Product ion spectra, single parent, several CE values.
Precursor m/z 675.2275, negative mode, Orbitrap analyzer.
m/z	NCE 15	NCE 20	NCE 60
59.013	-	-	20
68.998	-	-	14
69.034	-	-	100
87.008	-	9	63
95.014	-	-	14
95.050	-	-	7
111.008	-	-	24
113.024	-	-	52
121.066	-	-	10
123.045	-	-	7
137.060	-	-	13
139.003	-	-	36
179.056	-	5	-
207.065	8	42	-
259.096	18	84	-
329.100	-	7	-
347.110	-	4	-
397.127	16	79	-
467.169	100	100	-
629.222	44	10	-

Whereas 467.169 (C26H27O8-) is the most intense fragment under gentle conditions, 69.034 (C4H5O-) prevails under harsh ones.
ADDUCT: [M+HCOO]-
FRAGMENTS: 629.222 C32H37O13-, 467.169 C26H27O8-, 397.127 C22H21O7-, 259.096 C15H15O4-, 207.065 C11H11O4-, 139.003 C6H3O4-, 137.060 C8H9O2-, 121.066 C8H9O-
FORMULA: C32H38O13
CLASS: Terpene glycosides
NP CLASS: Terpenoids; Monoterpenoids
SMILES: CC=C1C(OC2OC(CO)C(O)C(O)C2O)OC=C(C(=O)OCCc2ccc(O)cc2)C1CC(=O)OCCc1ccc(O)cc1
REPORTED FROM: Fraxinus ornus, Fraxinus griffithii, Fraxinus formosana
